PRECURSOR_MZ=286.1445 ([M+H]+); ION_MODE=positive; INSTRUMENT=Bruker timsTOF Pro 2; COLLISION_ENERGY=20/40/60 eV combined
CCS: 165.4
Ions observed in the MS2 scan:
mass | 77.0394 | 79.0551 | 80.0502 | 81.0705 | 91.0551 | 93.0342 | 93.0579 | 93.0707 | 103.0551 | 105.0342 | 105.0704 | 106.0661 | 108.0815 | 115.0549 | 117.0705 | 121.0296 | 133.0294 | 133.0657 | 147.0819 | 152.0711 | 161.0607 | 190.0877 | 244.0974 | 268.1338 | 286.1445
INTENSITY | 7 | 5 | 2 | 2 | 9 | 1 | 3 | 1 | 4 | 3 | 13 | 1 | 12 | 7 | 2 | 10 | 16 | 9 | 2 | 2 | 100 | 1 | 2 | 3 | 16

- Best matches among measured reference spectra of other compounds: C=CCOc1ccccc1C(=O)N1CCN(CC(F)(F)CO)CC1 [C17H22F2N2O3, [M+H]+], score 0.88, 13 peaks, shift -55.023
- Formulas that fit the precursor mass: C9H21ClFN5O2 (+1.6 ppm), C17H19NO3 (+2.6 ppm), C12H20ClN5O (+5.6 ppm), C10H24FN3OS2 (+9.6 ppm); 23 CHNOPSFCl formulas within 10 ppm
- Neutral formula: C17H19NO3
- What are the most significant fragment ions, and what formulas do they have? 161.0607 C10H9O2+, 133.0294 C8H5O2+, 105.0704 C8H9+
- 2D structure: C#CC1(O)CCN(C(=O)c2ccccc2OCC=C)CC1
